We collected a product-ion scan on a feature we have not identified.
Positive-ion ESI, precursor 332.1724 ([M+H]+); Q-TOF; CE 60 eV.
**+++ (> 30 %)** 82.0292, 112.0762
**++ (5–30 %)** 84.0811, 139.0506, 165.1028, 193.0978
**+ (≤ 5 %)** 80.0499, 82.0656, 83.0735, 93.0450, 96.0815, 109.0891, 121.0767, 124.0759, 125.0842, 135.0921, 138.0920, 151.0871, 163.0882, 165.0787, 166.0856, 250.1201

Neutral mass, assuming [M+H]+: 332.1724 - 1.0073 = 331.1651 Da.
Mass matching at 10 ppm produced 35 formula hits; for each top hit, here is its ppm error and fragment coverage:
C13H22FN5O4 -1.4 ppm, 100%
C16H21N5O3 +2.1 ppm, 100%
C14H26N3O4P -2.9 ppm, 100%
C11H22ClN9O +4.6 ppm, 100%
Equal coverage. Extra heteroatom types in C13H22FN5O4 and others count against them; C16H21N5O3 stands (+2.1 ppm, RDBE 9).
Consistent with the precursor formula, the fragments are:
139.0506 C6H7N2O2+, loss of C10H15N3O
112.0762 C6H10NO+, loss of C10H12N4O2
96.0815 C6H10N+, loss of C10H12N4O3
84.0811 C5H10N+, loss of C11H12N4O3
82.0292 C4H4NO+, loss of C12H18N4O2
Annotated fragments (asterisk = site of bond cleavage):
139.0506 *Cn1ccc(=O)n(C)c1=O
84.0811 *CC1CCCN1*
Candidate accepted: Cc1cnn(CC2CCCN2C(=O)Cn2ccc(=O)n(C)c2=O)c1, C16H21N5O3.
